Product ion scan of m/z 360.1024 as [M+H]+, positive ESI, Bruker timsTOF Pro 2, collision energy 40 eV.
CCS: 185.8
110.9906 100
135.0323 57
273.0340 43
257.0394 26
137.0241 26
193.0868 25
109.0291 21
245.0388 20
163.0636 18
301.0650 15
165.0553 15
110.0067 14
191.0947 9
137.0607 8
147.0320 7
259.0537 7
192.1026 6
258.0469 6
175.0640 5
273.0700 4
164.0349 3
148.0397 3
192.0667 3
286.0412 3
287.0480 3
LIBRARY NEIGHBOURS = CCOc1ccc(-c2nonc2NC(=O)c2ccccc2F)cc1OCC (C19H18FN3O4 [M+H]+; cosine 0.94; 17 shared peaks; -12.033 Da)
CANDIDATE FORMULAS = C13H24F2NO2PS2 (-0.8 ppm), C11H16F3N3O7 (+3.0 ppm), C17H17N3O4S (+3.2 ppm); 104 CHNOPSFCl formulas within 10 ppm
FORMULA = C17H17N3O4S
SMILES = CCOc1ccc(-c2nonc2NC(=O)c2cccs2)cc1OCC
